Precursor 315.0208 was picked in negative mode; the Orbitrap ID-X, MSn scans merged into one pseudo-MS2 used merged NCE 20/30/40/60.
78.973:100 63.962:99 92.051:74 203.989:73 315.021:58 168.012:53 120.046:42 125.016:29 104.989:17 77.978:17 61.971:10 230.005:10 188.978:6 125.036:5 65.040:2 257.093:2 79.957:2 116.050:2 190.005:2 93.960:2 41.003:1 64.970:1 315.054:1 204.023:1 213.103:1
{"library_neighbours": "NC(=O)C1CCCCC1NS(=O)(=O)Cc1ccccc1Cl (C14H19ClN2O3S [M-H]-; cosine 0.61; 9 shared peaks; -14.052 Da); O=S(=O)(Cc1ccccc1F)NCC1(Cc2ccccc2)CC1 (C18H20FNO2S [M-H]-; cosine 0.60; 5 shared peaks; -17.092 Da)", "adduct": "[M-H]-", "formula": "C12H13ClN2O4S", "smiles": "C1(=O)CC(NS(=O)(=O)Cc2ccccc2Cl)C(=O)N1C"}
